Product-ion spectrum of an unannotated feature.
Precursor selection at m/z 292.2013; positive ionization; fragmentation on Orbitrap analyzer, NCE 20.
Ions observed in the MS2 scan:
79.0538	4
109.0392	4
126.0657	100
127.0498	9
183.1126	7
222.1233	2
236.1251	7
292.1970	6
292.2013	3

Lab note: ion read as [M+H]+, so M = 292.2013 - 1.0073 = 291.1940 Da.
Formula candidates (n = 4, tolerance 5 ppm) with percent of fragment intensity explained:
C16H25N3O2 -2.2 ppm, 95%
C9H22FN9O +3.1 ppm, 78%
C9H25N9S -4.6 ppm, 10%
Fragments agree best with C16H25N3O2, which has 6 rings plus double bonds and a -2.2 ppm error.
Consistent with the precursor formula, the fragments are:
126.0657 C5H8N3O+, loss of C11H18O
109.0392 C5H5N2O+, loss of C11H21NO
79.0538 C6H7+, loss of C10H19N3O2
Fragment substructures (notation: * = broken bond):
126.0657 *NC(=O)c1cc(C)nn1*
109.0392 *C(=O)c1cc(C)nn1*
79.0538 *CC1C=CC(*)C1
ID: CCC(CC)n1nc(C)cc1C(=O)NC1C=CC(CO)C1  FORMULA: C16H25N3O2
